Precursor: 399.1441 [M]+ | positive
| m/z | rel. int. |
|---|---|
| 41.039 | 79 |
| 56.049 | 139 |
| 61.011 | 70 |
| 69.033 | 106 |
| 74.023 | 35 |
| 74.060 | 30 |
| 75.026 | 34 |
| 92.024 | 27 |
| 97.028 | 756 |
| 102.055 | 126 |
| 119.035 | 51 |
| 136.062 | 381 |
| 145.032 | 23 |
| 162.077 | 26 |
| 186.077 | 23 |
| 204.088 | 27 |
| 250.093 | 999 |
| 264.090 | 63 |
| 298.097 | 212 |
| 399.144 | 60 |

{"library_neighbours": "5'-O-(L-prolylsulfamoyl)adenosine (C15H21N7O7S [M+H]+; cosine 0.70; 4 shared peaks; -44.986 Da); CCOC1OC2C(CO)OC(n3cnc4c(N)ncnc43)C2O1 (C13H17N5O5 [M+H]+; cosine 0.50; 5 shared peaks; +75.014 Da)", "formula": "C15H23N6O5S+", "precursor_ion": "C15H23N6O5S+", "diagnostic_ions": "136.062 = protonated adenine", "np_class": "Carbohydrates > Nucleosides", "smiles": "C[S+](CCC(N)C(=O)O)CC1OC(n2cnc3c(N)ncnc32)C(O)C1O", "name": "S-adenosyl-L-methionine", "reported_from": "Homo sapiens, Arabidopsis thaliana", "instrument": "Orbitrap ID-X, MSn scans merged into one pseudo-MS2", "collision_energy": "merged NCE 15/20/40/60"}
